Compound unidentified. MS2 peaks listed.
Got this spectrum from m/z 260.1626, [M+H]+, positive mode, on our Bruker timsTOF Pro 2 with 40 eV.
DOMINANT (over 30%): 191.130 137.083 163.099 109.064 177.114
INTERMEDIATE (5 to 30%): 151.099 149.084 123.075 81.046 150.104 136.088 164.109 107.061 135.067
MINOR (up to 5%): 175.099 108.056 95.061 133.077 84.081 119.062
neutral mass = 259.1545
fragments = 191.130 C10H15N4+, 177.114 C9H13N4+, 163.099 C8H11N4+, 137.083 C6H9N4+, 109.064 C5H7N3+
formula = C12H17N7
smiles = c1cnnn1C1CCCN(c2cc(NC)ncn2)C1
name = N-methyl-6-[3-(1H-1,2,3-triazol-1-yl)piperidin-1-yl]pyrimidin-4-amine
